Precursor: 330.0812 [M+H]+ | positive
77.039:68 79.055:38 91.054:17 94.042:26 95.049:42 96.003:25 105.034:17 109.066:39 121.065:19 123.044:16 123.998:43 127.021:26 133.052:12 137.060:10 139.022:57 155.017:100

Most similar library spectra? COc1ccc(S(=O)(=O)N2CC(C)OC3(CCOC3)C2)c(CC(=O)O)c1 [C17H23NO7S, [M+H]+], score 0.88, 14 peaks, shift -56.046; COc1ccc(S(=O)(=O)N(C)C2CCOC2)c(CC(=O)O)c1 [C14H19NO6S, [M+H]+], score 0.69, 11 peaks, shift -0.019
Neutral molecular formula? C14H16FNO5S
What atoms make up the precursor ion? C14H17FNO5S+
Annotate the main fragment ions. 155.017 C7H7O2S+; 139.022 C7H7OS+; 123.998 C6H4OS+
Output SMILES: c1cc(S(=O)(=O)N2CCC=C(F)C2)c(CC(=O)O)cc1OC
Instrument: Bruker timsTOF Pro 2
CE: 60 eV
Collision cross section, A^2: 164.5
